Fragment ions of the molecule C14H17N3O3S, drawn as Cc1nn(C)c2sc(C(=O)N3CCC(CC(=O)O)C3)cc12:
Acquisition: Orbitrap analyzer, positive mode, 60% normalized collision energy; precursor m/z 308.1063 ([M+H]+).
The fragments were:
43.018 <0.03>
55.054 <0.02>
66.034 <0.57>
67.054 <0.11>
68.049 <0.09>
68.979 <0.05>
70.065 <0.02>
71.049 <0.19>
82.065 <0.02>
96.044 <0.04>
107.060 <0.02>
110.006 <0.71>
151.033 <0.11>
179.028 <1.00>
